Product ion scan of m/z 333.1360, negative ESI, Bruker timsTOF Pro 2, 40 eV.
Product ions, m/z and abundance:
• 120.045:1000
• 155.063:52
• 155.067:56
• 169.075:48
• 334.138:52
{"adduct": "[M-H]-", "neutral_mass": "334.1430", "formula": "C19H18N4O2", "fragments": "155.063 C10H7N2-, 120.045 C7H6NO-", "groups": "amide, benzene ring, pyrazole", "smiles": "Cn1cc(-c2cccc(CNC(=O)c3ccc(C(N)=O)cc3)c2)cn1", "name": "N1-{[3-(1-methyl-1H-pyrazol-4-yl)phenyl]methyl}benzene-1,4-dicarboxamide"}
